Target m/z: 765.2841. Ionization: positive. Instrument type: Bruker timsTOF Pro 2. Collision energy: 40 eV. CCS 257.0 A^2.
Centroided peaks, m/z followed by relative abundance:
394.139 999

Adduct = [2M+Na]+
Formula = C19H21N3O5
